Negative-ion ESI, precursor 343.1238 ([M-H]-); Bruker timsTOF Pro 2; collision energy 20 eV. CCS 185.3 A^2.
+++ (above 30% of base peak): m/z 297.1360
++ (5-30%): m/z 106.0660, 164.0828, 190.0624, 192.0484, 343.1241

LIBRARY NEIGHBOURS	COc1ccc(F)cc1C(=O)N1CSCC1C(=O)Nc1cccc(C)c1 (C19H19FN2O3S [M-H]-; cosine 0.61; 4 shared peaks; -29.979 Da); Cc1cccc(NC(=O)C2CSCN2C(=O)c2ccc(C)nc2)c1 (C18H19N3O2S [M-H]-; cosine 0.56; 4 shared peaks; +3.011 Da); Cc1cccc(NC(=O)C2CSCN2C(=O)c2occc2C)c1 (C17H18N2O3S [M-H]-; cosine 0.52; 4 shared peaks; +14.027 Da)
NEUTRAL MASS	344.1307
CANDIDATE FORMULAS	C25H16N2 (-0.8 ppm), C17H20N4O2S (+1.1 ppm), C14H18F2N4O4 (+4.3 ppm), C13H26ClFN2O3S (-7.5 ppm), C9H21FN6O5S (+9.5 ppm); 71 CHNOPSFCl formulas within 10 ppm
FORMULA	C17H20N4O2S
FRAGMENTS	297.1360 C16H17N4O2-; 192.0484 C10H10NOS-; 190.0624 C9H8N3O2-; 164.0828 C8H10N3O-; 106.0660 C7H8N-
GROUPS	amide, thioether, benzene ring, pyrazole
SMILES	Cc1ccc(NC(=O)C2CSCN2C(=O)c2cnn(C)c2C)cc1
NAME	3-(1,5-dimethyl-1H-pyrazole-4-carbonyl)-N-(4-methylphenyl)-1,3-thiazolidine-4-carboxamide
